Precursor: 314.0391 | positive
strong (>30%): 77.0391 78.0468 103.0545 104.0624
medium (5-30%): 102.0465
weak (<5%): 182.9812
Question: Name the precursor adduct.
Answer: [M+H]+
Question: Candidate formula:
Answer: C13H16BrNO3
Question: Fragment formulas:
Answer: 104.0624 C8H8+, 103.0545 C8H7+, 102.0465 C8H6+, 78.0468 C6H6+, 77.0391 C6H5+
Question: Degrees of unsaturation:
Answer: 6
Question: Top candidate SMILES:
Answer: N(C)(C(=O)C(C)C(=O)O)C(C)c1ccccc1Br
Question: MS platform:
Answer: Bruker timsTOF Pro 2
Question: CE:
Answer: 60 eV
